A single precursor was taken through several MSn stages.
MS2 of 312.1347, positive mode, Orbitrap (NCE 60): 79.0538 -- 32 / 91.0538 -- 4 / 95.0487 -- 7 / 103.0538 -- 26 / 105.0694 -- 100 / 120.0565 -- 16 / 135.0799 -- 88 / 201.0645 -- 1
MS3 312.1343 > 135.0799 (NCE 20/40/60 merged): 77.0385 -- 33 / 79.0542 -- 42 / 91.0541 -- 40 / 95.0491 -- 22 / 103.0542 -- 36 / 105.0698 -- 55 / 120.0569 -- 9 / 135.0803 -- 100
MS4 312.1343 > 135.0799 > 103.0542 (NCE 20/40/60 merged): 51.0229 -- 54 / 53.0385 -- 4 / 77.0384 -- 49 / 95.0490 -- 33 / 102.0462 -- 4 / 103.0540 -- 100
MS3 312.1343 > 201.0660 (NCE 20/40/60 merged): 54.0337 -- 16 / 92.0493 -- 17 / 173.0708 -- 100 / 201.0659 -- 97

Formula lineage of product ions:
C17H18N3O3+ -(C8H7N3O2)-> C9H11O+ -(CH4O)-> C8H7+
- Precursor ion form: [M+H]+
- What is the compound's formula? C17H17N3O3
- SMILES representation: COc1ccc(CCn2cc(-c3nc(C)no3)ccc2=O)cc1
